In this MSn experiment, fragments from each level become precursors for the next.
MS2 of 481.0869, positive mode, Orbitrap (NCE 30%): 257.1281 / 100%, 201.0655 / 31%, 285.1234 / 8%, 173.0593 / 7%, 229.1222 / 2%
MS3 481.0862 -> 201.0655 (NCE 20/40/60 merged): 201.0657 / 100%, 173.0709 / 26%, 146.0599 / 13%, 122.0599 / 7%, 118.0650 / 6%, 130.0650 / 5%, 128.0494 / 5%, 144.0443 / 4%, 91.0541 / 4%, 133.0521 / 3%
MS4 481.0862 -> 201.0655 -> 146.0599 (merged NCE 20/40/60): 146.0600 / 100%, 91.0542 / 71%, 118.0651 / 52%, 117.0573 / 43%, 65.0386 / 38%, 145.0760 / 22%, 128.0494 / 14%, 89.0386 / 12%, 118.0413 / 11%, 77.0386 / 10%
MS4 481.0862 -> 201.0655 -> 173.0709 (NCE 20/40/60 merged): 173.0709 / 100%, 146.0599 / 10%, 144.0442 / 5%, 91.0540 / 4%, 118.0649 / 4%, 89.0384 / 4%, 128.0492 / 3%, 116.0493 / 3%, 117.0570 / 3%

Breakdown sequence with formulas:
C23H22BrN4O3+ -(C12H13BrN2O)-> C11H9N2O2+ -(C2HNO)-> C9H8NO+
C23H22BrN4O3+ -(C12H13BrN2O)-> C11H9N2O2+ -(CO)-> C10H9N2O+
What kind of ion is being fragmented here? [M+H]+
Top-ranked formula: C23H21BrN4O3
So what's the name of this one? 2-{[3-(2-BROMOPHENYL)-1,2,4-OXADIAZOL-5-YL]METHYL}-6-(4-BUTOXYPHENYL)-2,3-DIHYDROPYRIDAZIN-3-ONE
Assigned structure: CCCCOc1ccc(-c2ccc(=O)n(Cc3nc(-c4ccccc4Br)no3)n2)cc1
